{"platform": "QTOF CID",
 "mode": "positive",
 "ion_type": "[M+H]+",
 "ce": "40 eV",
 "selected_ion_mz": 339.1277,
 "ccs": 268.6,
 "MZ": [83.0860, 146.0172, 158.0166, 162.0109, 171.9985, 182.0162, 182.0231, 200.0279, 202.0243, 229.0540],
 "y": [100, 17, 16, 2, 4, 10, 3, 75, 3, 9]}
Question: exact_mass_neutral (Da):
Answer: 338.1197
Question: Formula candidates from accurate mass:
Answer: C18H24ClO2P (+0.5 ppm), C17H20ClFN2O2 (+2.0 ppm), C7H21ClF2N8OS (-3.4 ppm), C9H19ClN8O4 (-4.0 ppm), C13H24FN2O3PS (-7.4 ppm); 71 CHNOPSFCl formulas within 10 ppm
Question: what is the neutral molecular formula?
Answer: C17H20ClFN2O2
Question: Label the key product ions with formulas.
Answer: 200.0279 C9H8ClFNO+, 146.0172 C6H6ClFN+, 83.0860 C6H11+
Question: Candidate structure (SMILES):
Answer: O=C(Nc1cccc(F)c1Cl)C1CN(C(=O)C2CCCCC2)C1
Question: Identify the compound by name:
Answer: N-(2-chloro-3-fluorophenyl)-1-cyclohexanecarbonylazetidine-3-carboxamide
